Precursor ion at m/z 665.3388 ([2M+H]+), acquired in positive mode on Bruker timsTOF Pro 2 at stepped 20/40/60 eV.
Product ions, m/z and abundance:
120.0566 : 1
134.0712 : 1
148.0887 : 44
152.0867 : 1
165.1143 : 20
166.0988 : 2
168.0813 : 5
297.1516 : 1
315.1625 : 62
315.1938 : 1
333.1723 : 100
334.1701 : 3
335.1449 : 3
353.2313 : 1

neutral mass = 332.1649
precursor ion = C34H43F2N8O4+
fragments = 333.1723 C17H22FN4O2+; 168.0813 C12H10N+
formula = C17H21FN4O2
rdbe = 9
groups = amide, alcohol, benzene ring, aryl fluoride
smiles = Cc1ccc(F)c(CC(=O)NCC2CC(c3nnc[nH]3)CC2O)c1
